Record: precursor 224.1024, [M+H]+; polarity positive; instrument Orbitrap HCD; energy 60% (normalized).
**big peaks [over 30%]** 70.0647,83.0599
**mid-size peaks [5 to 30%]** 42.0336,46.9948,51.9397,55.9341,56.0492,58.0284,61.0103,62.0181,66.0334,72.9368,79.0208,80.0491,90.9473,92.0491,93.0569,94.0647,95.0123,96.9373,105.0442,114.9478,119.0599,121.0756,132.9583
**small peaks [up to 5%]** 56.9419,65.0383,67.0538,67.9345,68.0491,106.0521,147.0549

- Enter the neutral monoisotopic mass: 223.0957
- Fragmentation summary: 121.0756 C7H9N2+; 83.0599 C4H7N2+; 70.0647 C4H8N+
- Formula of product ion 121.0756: C7H9N2+
- Which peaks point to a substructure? 70.0647 = pyrrolinium (proline/pyrrolidine immonium)
- Based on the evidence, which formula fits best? C10H13N3O3
- Anyone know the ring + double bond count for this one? 6
- Does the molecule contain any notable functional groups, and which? carboxylic acid; lactam; pyrazole
- Annotated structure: CN1C(=O)CC(C(=O)O)C1c1ccnn1C
